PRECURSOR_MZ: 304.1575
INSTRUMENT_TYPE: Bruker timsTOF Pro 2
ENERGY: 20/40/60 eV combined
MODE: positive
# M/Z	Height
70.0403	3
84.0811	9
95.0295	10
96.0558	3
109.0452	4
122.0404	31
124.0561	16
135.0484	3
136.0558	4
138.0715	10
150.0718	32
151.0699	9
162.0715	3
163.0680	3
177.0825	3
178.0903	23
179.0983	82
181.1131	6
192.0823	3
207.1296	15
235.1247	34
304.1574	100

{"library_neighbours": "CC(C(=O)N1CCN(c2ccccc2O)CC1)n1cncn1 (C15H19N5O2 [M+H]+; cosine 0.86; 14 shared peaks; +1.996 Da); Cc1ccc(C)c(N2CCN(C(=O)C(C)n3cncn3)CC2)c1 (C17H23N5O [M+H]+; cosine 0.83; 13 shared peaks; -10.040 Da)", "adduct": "[M+H]+", "neutral_mass": "303.1495", "formula": "C15H18FN5O", "fragments": "235.1247 C13H16FN2O+; 179.0983 C10H12FN2+; 150.0718 C9H9FN+", "smiles": "CC(C(=O)N1CCN(c2ccc(F)cc2)CC1)n1cncn1", "name": "1-[4-(4-fluorophenyl)piperazin-1-yl]-2-(1H-1,2,4-triazol-1-yl)propan-1-one"}
